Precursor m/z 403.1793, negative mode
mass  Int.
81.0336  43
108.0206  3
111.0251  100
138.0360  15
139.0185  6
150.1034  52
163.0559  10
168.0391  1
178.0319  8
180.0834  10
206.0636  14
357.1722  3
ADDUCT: [M+HCOO]-
FORMULA: C19H23FN4O2
FRAGMENTS: 206.0636 C11H9FNO2-, 150.1034 C8H12N3-, 138.0360 C7H5FNO-, 111.0251 C6H4FO-, 81.0336 C5H5O-
SMILES: CC(C1CC1)n1cc(NC(=O)NC2CCCOc3cc(F)ccc32)cn1
NAME: 3-[1-(1-cyclopropylethyl)-1H-pyrazol-4-yl]-1-(8-fluoro-2,3,4,5-tetrahydro-1-benzoxepin-5-yl)urea
INSTRUMENT: Bruker timsTOF Pro 2
COLLISION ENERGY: 40 eV
CCS: 205.3
